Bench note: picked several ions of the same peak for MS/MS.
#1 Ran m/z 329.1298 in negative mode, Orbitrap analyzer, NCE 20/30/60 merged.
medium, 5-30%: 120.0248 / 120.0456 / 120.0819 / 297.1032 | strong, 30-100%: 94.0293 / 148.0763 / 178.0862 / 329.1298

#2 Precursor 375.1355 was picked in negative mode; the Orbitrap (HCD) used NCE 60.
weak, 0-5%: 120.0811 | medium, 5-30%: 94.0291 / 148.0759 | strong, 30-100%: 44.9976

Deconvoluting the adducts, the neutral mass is 330.1371 from 329.1298 as [M-H]-; 330.1373 from 375.1355 as [M+HCOO]-.
Q: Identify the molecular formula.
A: C18H19FN2O3
Q: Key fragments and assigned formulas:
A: from the [M-H]- precursor, 297.1032 C17H14FN2O2-, 178.0862 C10H12NO2-, 148.0763 C9H10NO-, 120.0819 C8H10N-, 94.0293 C5H4NO-
Q: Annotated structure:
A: COc1cc(=O)n2c(c1C(=O)NCc1ccc(F)cc1)CCCC2
